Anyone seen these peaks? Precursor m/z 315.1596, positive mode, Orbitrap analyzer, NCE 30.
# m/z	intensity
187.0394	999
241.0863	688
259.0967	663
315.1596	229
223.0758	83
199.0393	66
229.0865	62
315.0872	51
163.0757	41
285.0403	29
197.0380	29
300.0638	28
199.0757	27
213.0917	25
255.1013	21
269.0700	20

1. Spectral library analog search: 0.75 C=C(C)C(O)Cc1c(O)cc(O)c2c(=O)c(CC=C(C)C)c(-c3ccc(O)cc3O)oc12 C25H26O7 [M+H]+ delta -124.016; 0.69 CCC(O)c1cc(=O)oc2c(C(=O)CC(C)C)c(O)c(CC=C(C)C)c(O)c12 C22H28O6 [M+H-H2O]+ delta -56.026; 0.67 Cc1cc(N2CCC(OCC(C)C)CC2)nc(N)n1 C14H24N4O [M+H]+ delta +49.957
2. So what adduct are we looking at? [M+H]+
3. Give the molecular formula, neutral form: C19H22O4
4. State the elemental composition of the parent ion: C19H23O4+
5. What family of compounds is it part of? Furanocoumarins
6. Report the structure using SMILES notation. CC(C)=CCc1c2c(cc3ccc(=O)oc13)CC(C(C)(C)O)O2
